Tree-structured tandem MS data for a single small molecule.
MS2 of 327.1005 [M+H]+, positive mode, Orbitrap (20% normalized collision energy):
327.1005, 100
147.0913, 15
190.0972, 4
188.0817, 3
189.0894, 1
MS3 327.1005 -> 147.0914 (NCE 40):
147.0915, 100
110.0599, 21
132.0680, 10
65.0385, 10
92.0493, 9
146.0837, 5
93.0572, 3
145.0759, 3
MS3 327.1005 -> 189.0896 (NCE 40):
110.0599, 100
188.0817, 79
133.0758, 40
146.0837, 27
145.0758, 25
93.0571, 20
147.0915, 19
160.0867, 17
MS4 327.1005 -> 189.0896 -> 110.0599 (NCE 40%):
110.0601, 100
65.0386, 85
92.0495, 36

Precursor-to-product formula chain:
C17H16ClN4O+ -(C8H5ClN2O)-> C9H11N2+
{"formula": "C17H15ClN4O", "smiles": "Cc1ccc2nc(C)c(C(=O)NN=Cc3cccc(Cl)c3)n2c1"}
